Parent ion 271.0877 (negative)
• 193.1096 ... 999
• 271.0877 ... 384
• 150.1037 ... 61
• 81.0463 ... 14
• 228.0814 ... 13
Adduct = [M-H]-
Formula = C10H16N4O3S
Precursor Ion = C10H15N4O3S-
Fragments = 193.1096 C9H13N4O-, 150.1037 C8H12N3-
Name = 3-(1-methanesulfonylpiperidin-3-yl)-1H-pyrazole-5-carboxamide
Smiles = CS(=O)(=O)N1CCCC(c2cc(C(N)=O)[nH]n2)C1
Instrument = Bruker timsTOF Pro 2
Collision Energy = 20/40/60 eV combined
Ccs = 159.0
